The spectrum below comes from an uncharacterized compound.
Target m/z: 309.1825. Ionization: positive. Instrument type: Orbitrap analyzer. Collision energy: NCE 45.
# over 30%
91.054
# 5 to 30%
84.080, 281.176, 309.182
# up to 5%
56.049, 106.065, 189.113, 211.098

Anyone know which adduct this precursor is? [M+H]+. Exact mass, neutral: 308.1749. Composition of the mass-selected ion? C17H21N6+. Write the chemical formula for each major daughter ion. 91.054 C7H7+; 84.080 C5H10N+. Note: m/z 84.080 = C5H10N+. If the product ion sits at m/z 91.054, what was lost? C10H14N6. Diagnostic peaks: 91.054 = benzyl/tropylium; 84.080 = tetrahydropyridinium (piperidine type). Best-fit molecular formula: C17H20N6. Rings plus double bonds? 11. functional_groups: aniline nitrogen, benzene ring, piperidine, pyrimidine. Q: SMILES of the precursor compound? CC1CCN(c2ncnc3c2nnn3Cc2ccccc2)CC1.
